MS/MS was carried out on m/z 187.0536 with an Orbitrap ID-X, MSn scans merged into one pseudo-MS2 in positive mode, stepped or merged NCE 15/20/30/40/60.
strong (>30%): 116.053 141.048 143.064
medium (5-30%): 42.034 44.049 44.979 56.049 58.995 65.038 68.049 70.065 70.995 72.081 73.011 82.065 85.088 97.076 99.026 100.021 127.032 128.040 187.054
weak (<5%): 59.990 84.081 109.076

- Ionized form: [M+H]+
- Suggest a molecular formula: C7H10N2O2S
- Top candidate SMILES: c1(C(C(=O)O)N(C)C)cscn1
